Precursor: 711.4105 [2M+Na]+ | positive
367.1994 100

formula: C20H28N2O3
instrument: Bruker timsTOF Pro 2
collision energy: 60 eV
ccs: 274.1
